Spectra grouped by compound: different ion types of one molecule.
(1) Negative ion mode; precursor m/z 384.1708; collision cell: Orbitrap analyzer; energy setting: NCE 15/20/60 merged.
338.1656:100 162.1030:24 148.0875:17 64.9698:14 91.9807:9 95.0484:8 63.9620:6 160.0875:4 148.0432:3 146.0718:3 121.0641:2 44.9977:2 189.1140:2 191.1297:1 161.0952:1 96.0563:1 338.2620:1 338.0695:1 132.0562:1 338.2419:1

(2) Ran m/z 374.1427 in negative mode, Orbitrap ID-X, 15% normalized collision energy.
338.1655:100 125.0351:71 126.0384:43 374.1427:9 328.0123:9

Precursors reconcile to 339.1726 from 384.1708 as [M+HCOO]-, 339.1733 from 374.1427 as [M+Cl]-.
Elemental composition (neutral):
C15H25N5O2S
Key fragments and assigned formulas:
from the [M+HCOO]- precursor, 338.1656 C15H24N5O2S-; 162.1030 C9H12N3-; 148.0875 C8H10N3-; 91.9807 CH2NO2S-; 64.9698 HO2S-
SMILES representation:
Cc1nc(C2CN(S(=O)(=O)N3CCCCC3)CC2C2CC2)n[nH]1
